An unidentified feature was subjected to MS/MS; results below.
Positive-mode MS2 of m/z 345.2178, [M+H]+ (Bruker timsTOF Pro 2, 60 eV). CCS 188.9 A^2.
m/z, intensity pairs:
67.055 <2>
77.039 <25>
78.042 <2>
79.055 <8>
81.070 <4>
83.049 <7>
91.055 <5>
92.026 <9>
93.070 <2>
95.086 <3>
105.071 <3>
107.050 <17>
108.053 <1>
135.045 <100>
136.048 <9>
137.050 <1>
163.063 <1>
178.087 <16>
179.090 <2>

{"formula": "C20H28N2O3", "smiles": "COc1ccc(C(=O)NCCNC2C3CCOC3C23CCCC3)cc1"}
